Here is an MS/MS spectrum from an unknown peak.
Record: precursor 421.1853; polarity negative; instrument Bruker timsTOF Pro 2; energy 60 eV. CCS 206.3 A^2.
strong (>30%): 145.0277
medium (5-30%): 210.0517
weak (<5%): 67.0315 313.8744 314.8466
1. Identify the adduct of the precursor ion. [M-H]-
2. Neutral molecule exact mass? 422.1930
3. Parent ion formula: C21H24F3N4O2-
4. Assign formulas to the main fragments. 210.0517 C11H7F3N-, 145.0277 C7H4F3-
5. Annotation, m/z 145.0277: C7H4F3-
6. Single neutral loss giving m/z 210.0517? C10H17N3O2
7. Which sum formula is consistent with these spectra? C21H25F3N4O2
8. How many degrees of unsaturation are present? 10
9. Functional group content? amide; benzene ring; piperidine; pyrazole; trifluoromethyl
10. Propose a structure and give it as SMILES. CC(CNC(=O)C1CCN(C(=O)c2ccc(C(F)(F)F)cc2)CC1)Cn1cccn1
